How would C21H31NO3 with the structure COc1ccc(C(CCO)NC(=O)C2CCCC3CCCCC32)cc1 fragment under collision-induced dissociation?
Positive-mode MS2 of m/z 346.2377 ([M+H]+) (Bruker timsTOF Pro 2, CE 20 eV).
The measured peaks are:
TALL, 30-100%	165.0921 [C10H13O2+]
MEDIUM, 5-30%	121.0656 [C8H9O+],135.0813 [C9H11O+]
SHORT, 0-5%	147.0813 [C10H11O+],182.1554 [C11H20NO+],346.2384 [C21H32NO3+]
